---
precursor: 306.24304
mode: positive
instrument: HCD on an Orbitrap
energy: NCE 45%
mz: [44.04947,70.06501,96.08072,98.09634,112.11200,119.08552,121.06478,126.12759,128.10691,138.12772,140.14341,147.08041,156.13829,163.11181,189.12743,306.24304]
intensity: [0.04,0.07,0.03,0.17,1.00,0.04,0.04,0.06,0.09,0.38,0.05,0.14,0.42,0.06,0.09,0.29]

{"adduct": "[M+H]+", "candidate_formulas": "C19H31NO2 (+0.9 ppm), C12H31N7S (-1.3 ppm), C16H32FNO3 (-2.8 ppm), C14H32ClN5 (+3.7 ppm)", "formula": "C19H31NO2", "fragments": "156.13829 C9H18NO+, 138.12772 C9H16N+, 112.11200 C7H14N+", "smiles": "Cc1ccc(C(C)C)c(OCC(O)CN2CCC(C)CC2)c1"}
